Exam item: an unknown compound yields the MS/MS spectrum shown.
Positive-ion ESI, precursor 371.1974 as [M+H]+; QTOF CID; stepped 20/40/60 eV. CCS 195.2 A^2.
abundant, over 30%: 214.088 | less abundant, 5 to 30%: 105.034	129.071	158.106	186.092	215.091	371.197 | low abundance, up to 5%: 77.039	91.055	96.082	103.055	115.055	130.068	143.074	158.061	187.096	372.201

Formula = C21H26N2O4
Groups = carboxylic acid; amide; benzene ring; piperidine
Smiles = O=C(O)CCC1CCCN(C(=O)CCCc2ncc(-c3ccccc3)o2)C1
